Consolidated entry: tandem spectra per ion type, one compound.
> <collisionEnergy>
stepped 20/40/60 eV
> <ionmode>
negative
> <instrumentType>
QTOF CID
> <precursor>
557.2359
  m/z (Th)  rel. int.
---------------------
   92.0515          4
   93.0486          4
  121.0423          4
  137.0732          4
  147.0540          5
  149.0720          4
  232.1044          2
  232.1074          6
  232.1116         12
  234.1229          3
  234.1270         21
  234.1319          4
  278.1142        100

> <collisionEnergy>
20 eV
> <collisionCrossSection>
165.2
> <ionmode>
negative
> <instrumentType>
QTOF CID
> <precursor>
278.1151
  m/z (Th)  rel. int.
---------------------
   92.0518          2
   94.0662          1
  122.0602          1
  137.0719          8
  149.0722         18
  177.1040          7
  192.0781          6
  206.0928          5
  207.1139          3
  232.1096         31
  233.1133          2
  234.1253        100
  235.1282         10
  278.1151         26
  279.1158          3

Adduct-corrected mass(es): 279.1216 from 557.2359 as [2M-H]-; 279.1224 from 278.1151 as [M-H]-.
{"formula": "C13H17N3O4", "fragments": "from the [M-H]- precursor, 234.1253 C12H16N3O2-; 232.1096 C12H14N3O2-; 192.0781 C9H10N3O2-; 149.0722 C8H9N2O-; 137.0719 C7H9N2O-", "smiles": "CCCn1nc(C(=O)N2CCCC2C(=O)O)ccc1=O"}
